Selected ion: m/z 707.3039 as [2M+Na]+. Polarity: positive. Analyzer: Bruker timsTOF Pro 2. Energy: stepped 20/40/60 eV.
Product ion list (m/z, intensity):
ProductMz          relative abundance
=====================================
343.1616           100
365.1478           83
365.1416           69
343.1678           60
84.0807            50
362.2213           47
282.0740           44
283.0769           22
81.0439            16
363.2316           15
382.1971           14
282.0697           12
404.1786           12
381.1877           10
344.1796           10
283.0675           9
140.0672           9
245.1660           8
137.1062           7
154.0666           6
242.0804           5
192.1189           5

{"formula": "C19H22N2O4", "fragments": "365.1478 C19H22N2NaO4+, 282.0740 C14H13NNaO4+, 242.0804 C14H12NO3+, 154.0666 C11H8N+, 84.0807 C5H10N+", "diagnostic_ions": "84.0807 = tetrahydropyridinium (piperidine type)", "groups": "ester, amide, secondary amine, benzene ring, piperidine, furan", "smiles": "CCc1ccc(C(=O)Nc2cccc(C(=O)OC3CCNCC3)c2)o1", "name": "piperidin-4-yl 3-(5-ethylfuran-2-amido)benzoate"}
